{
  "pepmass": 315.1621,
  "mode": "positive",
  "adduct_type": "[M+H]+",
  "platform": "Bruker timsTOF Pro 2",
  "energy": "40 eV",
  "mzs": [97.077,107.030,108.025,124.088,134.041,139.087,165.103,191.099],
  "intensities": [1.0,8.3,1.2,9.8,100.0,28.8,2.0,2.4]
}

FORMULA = C17H19FN4O
SMILES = Cc1nnc(C2CCCN(Cc3ccc(F)c(C#N)c3)C2C)o1
